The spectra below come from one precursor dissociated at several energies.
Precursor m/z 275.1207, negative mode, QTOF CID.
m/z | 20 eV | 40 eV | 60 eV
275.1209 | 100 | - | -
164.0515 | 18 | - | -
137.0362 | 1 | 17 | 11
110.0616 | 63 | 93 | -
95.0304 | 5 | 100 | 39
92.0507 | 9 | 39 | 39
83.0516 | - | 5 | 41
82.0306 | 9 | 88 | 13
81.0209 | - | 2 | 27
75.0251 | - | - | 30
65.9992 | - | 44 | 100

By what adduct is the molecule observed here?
[M-H]-
Q: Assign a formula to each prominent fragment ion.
164.0515 C9H7FNO-; 137.0362 C6H5N2O2-; 110.0616 C6H8NO-; 95.0304 C6H4F-; 92.0507 C6H6N-; 81.0209 C4H3NO-
So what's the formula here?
C15H17FN2O2
Proposed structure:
CC(NC(=O)c1c(CC)noc1C)c1cccc(F)c1
